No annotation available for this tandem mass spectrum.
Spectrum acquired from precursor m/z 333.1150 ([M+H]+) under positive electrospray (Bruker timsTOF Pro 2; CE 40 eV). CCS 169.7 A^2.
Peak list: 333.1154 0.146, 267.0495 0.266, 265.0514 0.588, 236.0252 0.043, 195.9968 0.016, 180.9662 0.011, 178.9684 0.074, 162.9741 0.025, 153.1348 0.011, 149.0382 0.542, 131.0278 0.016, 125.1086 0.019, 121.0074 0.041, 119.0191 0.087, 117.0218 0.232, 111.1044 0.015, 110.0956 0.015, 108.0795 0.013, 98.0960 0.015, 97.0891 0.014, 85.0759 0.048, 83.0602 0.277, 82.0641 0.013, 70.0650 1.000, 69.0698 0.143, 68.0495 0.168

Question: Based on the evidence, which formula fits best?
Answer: C13H21ClN4O2S
Question: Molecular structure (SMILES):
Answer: Cn1ncc(Cl)c1S(=O)(=O)NC1CCN(C2CCCC2)C1
Question: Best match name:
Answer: 4-chloro-N-(1-cyclopentylpyrrolidin-3-yl)-1-methyl-1H-pyrazole-5-sulfonamide
